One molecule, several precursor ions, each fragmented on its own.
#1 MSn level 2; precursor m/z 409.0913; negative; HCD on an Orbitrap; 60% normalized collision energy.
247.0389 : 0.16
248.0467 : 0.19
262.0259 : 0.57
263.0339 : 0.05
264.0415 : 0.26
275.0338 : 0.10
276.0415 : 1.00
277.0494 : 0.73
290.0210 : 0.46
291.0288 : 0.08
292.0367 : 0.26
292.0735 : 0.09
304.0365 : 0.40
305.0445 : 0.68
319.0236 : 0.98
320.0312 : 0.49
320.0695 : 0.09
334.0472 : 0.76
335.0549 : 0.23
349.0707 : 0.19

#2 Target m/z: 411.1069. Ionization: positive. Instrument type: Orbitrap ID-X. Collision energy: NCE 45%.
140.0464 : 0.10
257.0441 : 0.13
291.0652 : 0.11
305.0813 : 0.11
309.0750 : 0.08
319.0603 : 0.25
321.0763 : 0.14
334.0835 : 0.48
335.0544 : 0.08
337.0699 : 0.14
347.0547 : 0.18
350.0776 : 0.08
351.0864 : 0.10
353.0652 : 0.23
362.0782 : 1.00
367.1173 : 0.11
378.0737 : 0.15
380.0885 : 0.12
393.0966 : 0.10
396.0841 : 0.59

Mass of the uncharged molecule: 410.0986 from 409.0913 as [M-H]-, 410.0996 from 411.1069 as [M+H]+.
Formula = C22H18O8
Fragments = from the [M+H]+ precursor, 396.0841 C21H16O8+; 362.0782 C21H14O6+; 353.0652 C19H13O7+; 334.0835 C20H14O5+; 319.0603 C19H11O5+
Class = Lignans, neolignans and related compounds / Arylnaphthalene lignans
Np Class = Shikimates and Phenylpropanoids > Lignans
Smiles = O(C)c1c(OC)cc(-c2c3c(c(O)c4cc5c(cc24)OCO5)COC3=O)cc1OC
Name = Dehydropodophyllotoxin
